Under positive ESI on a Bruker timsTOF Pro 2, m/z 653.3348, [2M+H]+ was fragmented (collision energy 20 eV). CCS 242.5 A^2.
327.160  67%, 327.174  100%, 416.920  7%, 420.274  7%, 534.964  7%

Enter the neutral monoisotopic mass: 326.1630
Chemical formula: C19H22N2O3
Calculate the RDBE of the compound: 10
